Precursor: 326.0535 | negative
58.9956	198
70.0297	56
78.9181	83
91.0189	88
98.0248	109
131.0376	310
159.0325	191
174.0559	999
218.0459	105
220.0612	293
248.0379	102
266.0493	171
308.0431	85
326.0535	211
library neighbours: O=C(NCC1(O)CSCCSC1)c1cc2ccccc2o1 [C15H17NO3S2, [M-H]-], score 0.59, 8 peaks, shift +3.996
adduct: [M-H]-
candidate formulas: C13H15FN3O2PS (+0.3 ppm), C9H12F3N5O3S (-1.6 ppm), C14H17NO4S2 (+2.7 ppm), C15H5N9O (-2.8 ppm), C7H12ClF2N9S (+4.5 ppm); 40 CHNOPSFCl formulas within 5 ppm
formula: C14H17NO4S2
fragments: 220.0612 C11H10NO4-, 174.0559 C10H8NO2-, 131.0376 C8H5NO-
smiles: O=C(NCC1(O)CSCCSC1)c1ccc2c(c1)OCO2
instrument: Orbitrap ID-X, MSn scans merged into one pseudo-MS2
collision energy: merged NCE 20/30/40/60
